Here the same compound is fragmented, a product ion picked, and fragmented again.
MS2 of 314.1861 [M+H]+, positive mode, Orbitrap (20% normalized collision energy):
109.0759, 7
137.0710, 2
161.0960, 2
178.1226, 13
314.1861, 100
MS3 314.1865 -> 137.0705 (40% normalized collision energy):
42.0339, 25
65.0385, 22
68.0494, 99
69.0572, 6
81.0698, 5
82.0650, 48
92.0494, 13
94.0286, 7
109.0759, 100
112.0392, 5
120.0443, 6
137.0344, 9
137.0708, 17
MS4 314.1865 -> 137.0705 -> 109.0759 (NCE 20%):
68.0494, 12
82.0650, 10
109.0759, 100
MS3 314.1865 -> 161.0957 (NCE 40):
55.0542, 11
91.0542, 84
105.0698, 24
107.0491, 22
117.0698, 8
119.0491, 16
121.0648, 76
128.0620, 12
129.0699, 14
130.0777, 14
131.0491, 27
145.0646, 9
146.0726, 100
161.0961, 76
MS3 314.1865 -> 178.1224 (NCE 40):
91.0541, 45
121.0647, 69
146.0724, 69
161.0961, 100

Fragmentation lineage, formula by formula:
C18H24N3O2+ -(C11H15NO)-> C7H9N2O+ -(CO)-> C6H9N2+
C18H24N3O2+ -(C7H11N3O)-> C11H13O+
C18H24N3O2+ -(C7H8N2O)-> C11H16NO+
{"formula": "C18H23N3O2", "smiles": "COc1ccc(C2CCN(C(=O)Cc3c(C)n[nH]c3C)C2)cc1"}
